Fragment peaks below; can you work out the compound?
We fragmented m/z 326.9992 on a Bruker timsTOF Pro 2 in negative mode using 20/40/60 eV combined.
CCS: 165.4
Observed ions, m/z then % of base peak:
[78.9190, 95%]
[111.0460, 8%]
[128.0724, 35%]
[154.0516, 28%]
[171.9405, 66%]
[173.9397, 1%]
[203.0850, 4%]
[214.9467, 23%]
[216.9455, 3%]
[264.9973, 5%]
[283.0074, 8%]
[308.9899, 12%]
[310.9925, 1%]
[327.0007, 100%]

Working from [M-H]-: M = 326.9992 + 1.0073 = 328.0065 Da.
Allowing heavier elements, C12H13BrN2O4 fits at +1.9 ppm (RDBE 7).
My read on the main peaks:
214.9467 C6H4BrN2O2-, loss of C6H8O2
171.9405 C5H3BrNO-, loss of C7H9NO3
154.0516 C7H8NO3-, loss of C5H4BrNO
128.0724 C6H10NO2-, loss of C6H2BrNO2
78.9190 Br-, loss of C12H12N2O4; bromide
Verdict: 1-(5-bromo-6-oxo-1,6-dihydropyridine-3-amido)cyclopentane-1-carboxylic acid, formula C12H13BrN2O4, SMILES O=C(NC1(C(=O)O)CCCC1)c1c[nH]c(=O)c(Br)c1.
